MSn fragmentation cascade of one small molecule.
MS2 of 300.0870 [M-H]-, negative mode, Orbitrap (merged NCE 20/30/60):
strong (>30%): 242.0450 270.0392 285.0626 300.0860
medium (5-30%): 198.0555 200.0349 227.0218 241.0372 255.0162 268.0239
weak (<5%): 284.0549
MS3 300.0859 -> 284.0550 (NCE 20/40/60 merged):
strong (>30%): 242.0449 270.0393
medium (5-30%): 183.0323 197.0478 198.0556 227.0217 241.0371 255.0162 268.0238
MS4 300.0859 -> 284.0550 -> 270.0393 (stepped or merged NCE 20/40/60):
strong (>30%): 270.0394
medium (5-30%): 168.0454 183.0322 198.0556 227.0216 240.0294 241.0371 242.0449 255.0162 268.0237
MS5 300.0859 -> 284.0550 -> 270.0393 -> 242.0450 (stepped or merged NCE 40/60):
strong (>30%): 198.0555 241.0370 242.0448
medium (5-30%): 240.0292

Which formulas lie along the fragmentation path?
C16H14NO5- -(CH4)-> C15H10NO5- -(CH2)-> C14H8NO5- -(CO)-> C13H8NO4-
formula: C16H15NO5
smiles: COc1cc2c(c(O)c1OC)c(=O)c1cccc(O)c1n2C
name: 1,5-dihydroxy-2,3-dimethoxy-10-methyl-9-acridone
